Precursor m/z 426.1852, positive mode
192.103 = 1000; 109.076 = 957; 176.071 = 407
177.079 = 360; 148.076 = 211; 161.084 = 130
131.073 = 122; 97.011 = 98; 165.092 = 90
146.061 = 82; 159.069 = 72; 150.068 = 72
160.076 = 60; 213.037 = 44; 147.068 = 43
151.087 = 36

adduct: [M+H]+
formula: C23H27N3O3S
smiles: c1(CCC(=O)N2CCc3cc(OC)c(OC)cc3C2c2cccs2)cn(C)nc1C
instrument: Bruker timsTOF Pro 2
collision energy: 60 eV
ccs: 196.8
